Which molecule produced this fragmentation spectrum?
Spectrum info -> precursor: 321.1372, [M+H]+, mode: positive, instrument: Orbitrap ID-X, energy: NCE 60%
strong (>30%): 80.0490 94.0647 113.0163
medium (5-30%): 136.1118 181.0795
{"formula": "C15H20N4O2S", "smiles": "CC(C)CC(C(=O)Nc1nc(CC(N)=O)cs1)n1cccc1"}
